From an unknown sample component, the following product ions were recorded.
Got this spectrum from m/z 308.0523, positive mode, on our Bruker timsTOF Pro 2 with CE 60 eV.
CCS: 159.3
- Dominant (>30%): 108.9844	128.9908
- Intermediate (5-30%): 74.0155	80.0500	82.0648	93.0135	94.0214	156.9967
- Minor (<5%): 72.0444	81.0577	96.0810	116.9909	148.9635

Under [M+H]+, neutral M equals 308.0523 - 1.0073 = 307.0450 Da.
formula_candidates=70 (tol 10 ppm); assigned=C12H15ClFNO3S; error=+1.6 ppm; rdbe=5
Candidate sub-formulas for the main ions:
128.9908 C6H3ClF+, loss of C6H13NO3S
108.9844 C6H2Cl+, loss of C6H14FNO3S
94.0214 C6H3F+, loss of C6H13ClNO3S
93.0135 C6H2F+, loss of C6H14ClNO3S
82.0648 C5H8N+, loss of C7H8ClFO3S
80.0500 C5H6N+, loss of C7H10ClFO3S
74.0155 C6H2+, loss of C6H14ClFNO3S
Likely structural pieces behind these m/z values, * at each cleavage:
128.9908 *c1cccc(Cl)c1F
108.9844 *c1cccc(Cl)c1*
94.0214 *c1cccc(*)c1F
93.0135 *c1cccc(*)c1F
Which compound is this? [(3S,4S)-1-(3-chloro-2-fluorobenzenesulfonyl)-4-methylpyrrolidin-3-yl]methanol, C12H15ClFNO3S, SMILES CC1CN(S(=O)(=O)c2cccc(Cl)c2F)CC1CO.
